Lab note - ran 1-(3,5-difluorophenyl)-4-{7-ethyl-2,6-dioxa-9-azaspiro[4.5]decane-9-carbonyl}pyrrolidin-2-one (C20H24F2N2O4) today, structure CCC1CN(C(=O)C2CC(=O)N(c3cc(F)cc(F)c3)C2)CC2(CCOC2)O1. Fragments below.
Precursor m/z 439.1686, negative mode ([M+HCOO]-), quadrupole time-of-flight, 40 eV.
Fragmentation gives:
[119.0498,22]; [222.0382,100]; [240.0490,15]; [393.1668,9]
Collision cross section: 203.1
